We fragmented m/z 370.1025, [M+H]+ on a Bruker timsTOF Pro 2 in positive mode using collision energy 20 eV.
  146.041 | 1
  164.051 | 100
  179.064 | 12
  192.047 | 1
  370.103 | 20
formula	C19H16FN3O2S
precursor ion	C19H17FN3O2S+
fragments	164.051 C9H7FNO+
name	N-{2-[(2-cyanoethyl)sulfanyl]phenyl}-7-fluoro-2-oxo-1,2,3,4-tetrahydroquinoline-4-carboxamide
smiles	N#CCCSc1ccccc1NC(=O)C1CC(=O)Nc2cc(F)ccc21
